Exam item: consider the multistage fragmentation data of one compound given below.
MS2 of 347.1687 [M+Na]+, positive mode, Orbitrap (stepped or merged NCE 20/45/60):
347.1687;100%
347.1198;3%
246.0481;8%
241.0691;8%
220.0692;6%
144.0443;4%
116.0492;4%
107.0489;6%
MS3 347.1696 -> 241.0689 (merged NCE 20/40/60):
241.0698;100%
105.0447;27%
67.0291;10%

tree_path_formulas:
C15H24N4NaO4+ -(C5H14O2)-> C10H10N4NaO2+
FORMULA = C15H24N4O4
SMILES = n12c(nc(NC(=O)NCCCC(C)C)c1C(=O)OC)COCC2
